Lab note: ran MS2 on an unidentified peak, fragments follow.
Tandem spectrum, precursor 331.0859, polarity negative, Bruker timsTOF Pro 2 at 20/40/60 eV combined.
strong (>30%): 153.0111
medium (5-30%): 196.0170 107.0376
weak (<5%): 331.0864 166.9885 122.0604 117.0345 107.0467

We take [M-H]-, so the intact neutral weighs 331.0859 + 1.0073 = 332.0932 Da.
Tolerance 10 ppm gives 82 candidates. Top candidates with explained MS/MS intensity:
C9H17N8O2PS -0.3 ppm, 100%
C17H17ClN2O3 +1.2 ppm, 99%
C13H18FN2O5P -1.7 ppm, 100%
C16H17N2O4P +1.8 ppm, 100%
C14H18ClFN2O4 -2.2 ppm, 100%
Equally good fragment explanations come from C17H17ClN2O3 and C16H17N2O4P. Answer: C17H17ClN2O3, with +1.2 ppm error and RDBE 10.
Reading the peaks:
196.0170 C9H7ClNO2-, loss of C8H9NO
153.0111 C8H6ClO-, loss of C9H10N2O2
122.0604 C7H8NO-, loss of C10H8ClNO2
117.0345 C8H5O-, loss of C9H11ClN2O2
Substructure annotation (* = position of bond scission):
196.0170 *NC(=O)C1COc2ccc(Cl)cc21
153.0111 *C1COc2ccc(Cl)cc21
122.0604 *Cc1ccnc(OC)c1
117.0345 *c1ccc2c(c1)C(*)CO2
Pretty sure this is COc1cc(CCNC(=O)C2COc3ccc(Cl)cc32)ccn1 - formula checks out as C17H17ClN2O3.
